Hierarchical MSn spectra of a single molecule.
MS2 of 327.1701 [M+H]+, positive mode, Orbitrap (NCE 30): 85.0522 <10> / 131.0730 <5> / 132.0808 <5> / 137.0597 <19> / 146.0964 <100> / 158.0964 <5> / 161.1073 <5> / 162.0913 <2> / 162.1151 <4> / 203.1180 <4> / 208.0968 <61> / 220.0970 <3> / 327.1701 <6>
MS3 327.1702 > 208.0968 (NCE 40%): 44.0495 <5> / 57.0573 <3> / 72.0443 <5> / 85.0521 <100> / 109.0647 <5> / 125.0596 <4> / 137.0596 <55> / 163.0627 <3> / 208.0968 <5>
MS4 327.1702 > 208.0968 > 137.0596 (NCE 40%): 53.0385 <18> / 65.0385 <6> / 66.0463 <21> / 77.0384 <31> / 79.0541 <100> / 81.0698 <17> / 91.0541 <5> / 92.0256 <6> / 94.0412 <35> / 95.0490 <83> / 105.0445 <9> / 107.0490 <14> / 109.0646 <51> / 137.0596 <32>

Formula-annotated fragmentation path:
C19H23N2O3+ -(C8H9N)-> C11H14NO3+ -(C3H5NO)-> C8H9O2+
From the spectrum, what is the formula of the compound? C19H22N2O3. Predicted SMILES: COc1cccc(OCC(=O)N2CCN(C)c3ccccc3C2)c1.
